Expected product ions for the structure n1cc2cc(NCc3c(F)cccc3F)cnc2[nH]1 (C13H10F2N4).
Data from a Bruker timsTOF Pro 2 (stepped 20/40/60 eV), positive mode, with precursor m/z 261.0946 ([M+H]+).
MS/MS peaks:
- major [over 30%]: 127.037 [C7H5F2+]; 134.060 [C6H6N4+]; 261.096 [C13H11F2N4+]
- moderate [5 to 30%]: 80.038; 107.049
- minor [up to 5%]: 101.021; 133.051 [C6H5N4+]; 241.089 [C13H10FN4+]
CCS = 157.3
